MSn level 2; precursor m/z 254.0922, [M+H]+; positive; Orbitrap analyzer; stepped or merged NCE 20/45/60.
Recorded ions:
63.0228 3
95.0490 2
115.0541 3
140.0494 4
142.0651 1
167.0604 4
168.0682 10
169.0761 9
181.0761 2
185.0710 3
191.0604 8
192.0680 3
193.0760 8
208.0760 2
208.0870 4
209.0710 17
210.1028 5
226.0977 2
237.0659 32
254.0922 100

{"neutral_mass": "253.0851", "precursor_ion": "C14H12N3O2+", "fragments": "237.0659 C14H9N2O2+, 193.0760 C13H9N2+, 191.0604 C13H7N2+", "neutral_losses": "H3N (ammonia) to 237.0659", "formula": "C14H11N3O2", "rdbe": "11", "groups": "carboxylic acid; benzene ring; pyridine; pyrazole", "smiles": "Cc1nn(-c2ccccc2)c2ncc(C(=O)O)cc12"}
